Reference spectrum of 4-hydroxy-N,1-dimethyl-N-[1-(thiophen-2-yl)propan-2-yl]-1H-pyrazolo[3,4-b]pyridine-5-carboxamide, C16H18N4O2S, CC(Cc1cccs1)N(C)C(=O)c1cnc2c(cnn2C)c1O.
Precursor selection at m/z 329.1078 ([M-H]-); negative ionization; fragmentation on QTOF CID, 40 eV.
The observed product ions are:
- 79.0304 2
- 133.0282 19
- 146.0356 4 [C7H4N3O-]
- 147.0442 44
- 148.0517 65 [C7H6N3O-]
- 174.0308 9 [C8H4N3O2-]
- 175.0389 5 [C8H5N3O2-]
- 190.0504 4 [C8H6N4O2-]
- 205.0732 100 [C9H9N4O2-]
- 217.0725 4 [C10H9N4O2-]
- 231.0890 22 [C11H11N4O2-]
CCS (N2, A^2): 178.0
